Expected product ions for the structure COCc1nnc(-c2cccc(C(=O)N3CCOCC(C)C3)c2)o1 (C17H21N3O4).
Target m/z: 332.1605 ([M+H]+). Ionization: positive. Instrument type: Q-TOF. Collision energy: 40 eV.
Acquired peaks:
strong (>30%): 189.066 [C10H9N2O2+] 217.061 [C11H9N2O3+]
medium (5-30%): 90.034 [C6H4N+] 118.029 [C7H4NO+]
weak (<5%): 103.054 132.055
CCS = 185.0
